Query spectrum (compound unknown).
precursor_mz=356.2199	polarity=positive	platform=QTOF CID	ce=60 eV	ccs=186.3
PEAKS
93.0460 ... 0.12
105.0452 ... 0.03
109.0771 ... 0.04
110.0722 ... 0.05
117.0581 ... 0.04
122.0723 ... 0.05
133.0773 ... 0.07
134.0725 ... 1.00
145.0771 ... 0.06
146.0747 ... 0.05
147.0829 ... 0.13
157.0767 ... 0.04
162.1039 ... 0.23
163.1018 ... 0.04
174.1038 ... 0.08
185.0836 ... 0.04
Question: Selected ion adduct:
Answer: [M+H]+
Question: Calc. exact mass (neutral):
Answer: 355.2121
Question: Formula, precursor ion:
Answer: C18H26N7O+
Question: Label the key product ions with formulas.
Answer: 174.1038 C10H12N3+, 162.1039 C9H12N3+, 145.0771 C9H9N2+, 134.0725 C7H8N3+, 133.0773 C8H9N2+, 122.0723 C6H8N3+, 110.0722 C5H8N3+, 93.0460 C5H5N2+
Question: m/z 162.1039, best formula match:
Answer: C9H12N3+
Question: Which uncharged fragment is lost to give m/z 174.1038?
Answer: C8H14N4O
Question: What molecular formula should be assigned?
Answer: C18H25N7O
Question: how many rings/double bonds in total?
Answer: 10
Question: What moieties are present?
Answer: amide, pyrrolidine, pyrimidine
Question: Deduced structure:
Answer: Cc1cnc(NC2CCN(c3nc(C(=O)N(C)C)nc(C)c3C)C2)nc1
